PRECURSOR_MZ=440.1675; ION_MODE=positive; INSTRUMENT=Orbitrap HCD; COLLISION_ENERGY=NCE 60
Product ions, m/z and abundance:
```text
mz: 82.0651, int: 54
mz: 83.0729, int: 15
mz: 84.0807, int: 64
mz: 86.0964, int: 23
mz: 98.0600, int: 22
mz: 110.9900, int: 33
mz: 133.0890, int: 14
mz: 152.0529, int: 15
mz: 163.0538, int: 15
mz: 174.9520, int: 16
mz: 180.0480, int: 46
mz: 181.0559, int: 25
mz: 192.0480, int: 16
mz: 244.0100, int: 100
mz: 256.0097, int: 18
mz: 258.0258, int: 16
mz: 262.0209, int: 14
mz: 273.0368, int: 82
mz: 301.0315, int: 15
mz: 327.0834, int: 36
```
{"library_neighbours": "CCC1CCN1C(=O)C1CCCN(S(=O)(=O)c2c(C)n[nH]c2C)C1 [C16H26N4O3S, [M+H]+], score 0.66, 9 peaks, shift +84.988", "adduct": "[M+H]+", "neutral_mass": "439.1599", "candidate_formulas": "C20H29N3O4S2 (+0.6 ppm), C15H30ClN7O2S2 (+2.6 ppm), C19H25N3O9 (+2.6 ppm); 94 CHNOPSFCl formulas within 5 ppm", "formula": "C20H29N3O4S2", "fragments": "327.0834 C14H19N2O3S2+, 244.0100 C9H10NO3S2+, 181.0559 C9H11NOS+, 180.0480 C9H10NOS+, 110.9900 C5H3OS+, 86.0964 C5H12N+, 84.0807 C5H10N+, 82.0651 C5H8N+", "diagnostic_ions": "84.0807 = tetrahydropyridinium (piperidine type)", "name": "N-CYCLOPENTYL-1-{[4-(PYRROLIDINE-1-CARBONYL)THIOPHEN-2-YL]SULFONYL}PIPERIDINE-4-CARBOXAMIDE", "smiles": "O=C(NC1CCCC1)C1CCN(S(=O)(=O)c2cc(C(=O)N3CCCC3)cs2)CC1"}
